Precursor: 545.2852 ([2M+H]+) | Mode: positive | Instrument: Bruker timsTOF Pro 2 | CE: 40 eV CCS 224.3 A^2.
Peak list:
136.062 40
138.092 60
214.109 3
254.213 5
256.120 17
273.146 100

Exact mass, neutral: 272.1386. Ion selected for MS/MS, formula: C26H33N12O2+. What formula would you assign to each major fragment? 273.146 C13H17N6O+, 256.120 C13H14N5O+, 214.109 C11H12N5+, 138.092 C8H12NO+, 136.062 C5H6N5+. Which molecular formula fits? C13H16N6O. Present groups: lactam; aniline nitrogen. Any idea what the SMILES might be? O=C1CCC(Nc2nccn3cnnc23)C2(CCC2)N1. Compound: 9-({[1,2,4]triazolo[4,3-a]pyrazin-8-yl}amino)-5-azaspiro[3.5]nonan-6-one.
